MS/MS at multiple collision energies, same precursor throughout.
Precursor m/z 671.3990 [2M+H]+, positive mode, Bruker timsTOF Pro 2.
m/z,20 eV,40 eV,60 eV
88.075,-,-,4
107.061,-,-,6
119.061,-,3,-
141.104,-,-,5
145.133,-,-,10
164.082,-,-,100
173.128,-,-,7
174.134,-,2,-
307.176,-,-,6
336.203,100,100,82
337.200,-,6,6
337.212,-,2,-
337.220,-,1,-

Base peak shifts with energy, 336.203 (C16H26N5O3+) first, then 164.082 (C8H10N3O+) at the top of the ramp.
{"fragments": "336.203 C16H26N5O3+; 164.082 C8H10N3O+", "formula": "C16H25N5O3", "name": "1-(2-methoxyethyl)-4-[5-(pyrrolidin-3-yl)-1H-pyrazole-4-carbonyl]-1,4-diazepan-2-one", "smiles": "COCCN1CCCN(C(=O)c2cn[nH]c2C2CCNC2)CC1=O"}
